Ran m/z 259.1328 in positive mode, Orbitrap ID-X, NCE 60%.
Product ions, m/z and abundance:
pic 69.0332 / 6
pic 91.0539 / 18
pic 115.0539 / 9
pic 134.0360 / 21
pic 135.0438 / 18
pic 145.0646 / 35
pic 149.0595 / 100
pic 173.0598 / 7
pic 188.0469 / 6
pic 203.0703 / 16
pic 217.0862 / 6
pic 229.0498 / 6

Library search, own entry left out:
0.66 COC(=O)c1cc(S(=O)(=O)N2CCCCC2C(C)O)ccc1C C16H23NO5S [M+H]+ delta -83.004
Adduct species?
[M+H]+
State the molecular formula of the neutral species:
C16H18O3
Class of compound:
Organoheterocyclic compounds > Benzopyrans > 1-benzopyrans
Proposed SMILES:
C=CC(C)(C)c1c(OC)oc2cccc(C)c2c1=O
